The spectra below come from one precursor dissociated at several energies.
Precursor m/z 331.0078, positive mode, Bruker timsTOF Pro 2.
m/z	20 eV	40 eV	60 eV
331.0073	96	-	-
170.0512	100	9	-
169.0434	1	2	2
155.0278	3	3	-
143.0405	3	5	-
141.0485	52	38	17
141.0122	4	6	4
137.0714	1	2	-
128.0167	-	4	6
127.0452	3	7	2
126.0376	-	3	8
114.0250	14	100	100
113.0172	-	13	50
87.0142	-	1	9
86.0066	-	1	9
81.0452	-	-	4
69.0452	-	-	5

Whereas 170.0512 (C7H10N2OS+) is the most intense fragment under gentle conditions, 114.0250 (C4H6N2S+) prevails under harsh ones.
Q: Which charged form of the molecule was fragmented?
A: [M+H]+
Q: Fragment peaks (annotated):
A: 170.0512 C7H10N2OS+, 141.0485 C6H9N2S+, 114.0250 C4H6N2S+, 113.0172 C4H5N2S+
Q: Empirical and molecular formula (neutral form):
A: C13H12Cl2N2O2S
Q: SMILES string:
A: Cc1ncsc1NC(=O)C(C)Oc1ccc(Cl)cc1Cl
